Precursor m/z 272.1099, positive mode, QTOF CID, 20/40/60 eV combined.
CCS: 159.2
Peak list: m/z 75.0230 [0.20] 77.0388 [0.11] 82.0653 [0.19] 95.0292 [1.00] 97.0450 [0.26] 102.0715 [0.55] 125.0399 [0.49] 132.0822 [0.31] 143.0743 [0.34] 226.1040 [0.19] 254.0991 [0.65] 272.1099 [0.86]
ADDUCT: [M+H]+
NEUTRAL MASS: 271.1020
PRECURSOR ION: C13H16F2NO3+
FRAGMENTS: 254.0991 C13H14F2NO2+, 102.0715 C5H9FN+, 95.0292 C6H4F+
NEUTRAL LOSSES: H2O (water) to 254.0991
DIAGNOSTIC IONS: 77.0388 = phenyl
FORMULA: C13H15F2NO3
RDBE: 6
GROUPS: amide; alcohol; benzene ring; pyrrolidine; aryl fluoride
SMILES: O=C(COc1cccc(F)c1)N1CC(F)CC1CO
